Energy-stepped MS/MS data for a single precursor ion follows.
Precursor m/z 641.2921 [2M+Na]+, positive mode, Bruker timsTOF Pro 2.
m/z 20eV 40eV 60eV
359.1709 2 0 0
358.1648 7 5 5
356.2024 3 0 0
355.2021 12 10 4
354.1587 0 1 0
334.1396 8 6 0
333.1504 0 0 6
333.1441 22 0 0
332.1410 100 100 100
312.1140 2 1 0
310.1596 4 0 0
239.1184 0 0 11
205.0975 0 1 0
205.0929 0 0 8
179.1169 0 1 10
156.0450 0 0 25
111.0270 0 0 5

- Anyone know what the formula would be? C15H23N3O2S
- Structure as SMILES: c1cc(C)sc1CNC(=O)NCC(=O)NC1CCCCC1
